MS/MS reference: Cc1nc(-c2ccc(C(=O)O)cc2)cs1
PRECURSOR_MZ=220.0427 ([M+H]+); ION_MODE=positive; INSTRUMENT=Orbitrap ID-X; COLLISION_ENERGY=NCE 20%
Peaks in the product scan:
strong (>30%): 220.043 [C11H10NO2S+]
medium (5-30%): 176.053 [C10H10NS+]
weak (<5%): 135.026
